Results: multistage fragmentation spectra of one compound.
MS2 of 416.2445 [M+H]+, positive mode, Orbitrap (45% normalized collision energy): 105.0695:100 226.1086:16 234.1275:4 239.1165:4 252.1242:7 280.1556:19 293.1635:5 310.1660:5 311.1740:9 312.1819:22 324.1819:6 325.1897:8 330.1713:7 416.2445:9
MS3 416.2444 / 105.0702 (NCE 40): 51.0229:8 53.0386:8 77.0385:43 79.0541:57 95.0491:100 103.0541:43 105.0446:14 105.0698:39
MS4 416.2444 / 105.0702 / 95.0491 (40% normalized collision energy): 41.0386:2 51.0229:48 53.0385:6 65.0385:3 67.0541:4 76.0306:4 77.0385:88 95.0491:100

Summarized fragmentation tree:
C25H30N5O+, minus C17H21N5O gives C8H9+
Based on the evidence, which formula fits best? C25H29N5O. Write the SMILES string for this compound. COCC1CCN(c2nnc(-c3cn(C)c4ccccc34)n2CCc2ccccc2)C1.
